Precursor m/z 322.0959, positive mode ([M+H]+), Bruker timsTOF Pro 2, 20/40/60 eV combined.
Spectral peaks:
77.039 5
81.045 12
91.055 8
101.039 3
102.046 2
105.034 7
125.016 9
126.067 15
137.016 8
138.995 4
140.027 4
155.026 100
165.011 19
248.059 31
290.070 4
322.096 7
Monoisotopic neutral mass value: 321.0880
Possible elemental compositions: C10H19ClF3N3OS (-1.0 ppm), C11H17FN3O5P (-1.1 ppm), C15H16ClN3O3 (+1.9 ppm), C7H21FN5O2PS2 (+8.7 ppm); 66 CHNOPSFCl formulas within 10 ppm
Assigned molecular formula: C15H16ClN3O3
Which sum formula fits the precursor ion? C15H17ClN3O3+
Anyone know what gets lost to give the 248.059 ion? C3H6O2
SMILES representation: COC(=O)CC(NC(=O)Cn1cccn1)c1ccccc1Cl
